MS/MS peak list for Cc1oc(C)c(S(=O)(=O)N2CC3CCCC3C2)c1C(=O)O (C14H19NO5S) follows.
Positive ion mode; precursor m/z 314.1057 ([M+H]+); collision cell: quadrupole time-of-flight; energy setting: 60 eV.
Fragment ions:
110.0975 = 100; 187.0065 = 98; 80.0496 = 88; 126.9858 = 70; 94.9959 = 69
150.9860 = 63; 85.0108 = 49; 67.0546 = 41; 79.0183 = 40; 98.9900 = 39
108.0216 = 34; 138.0322 = 33; 122.9897 = 33; 80.0258 = 31; 95.0862 = 30
81.0703 = 27
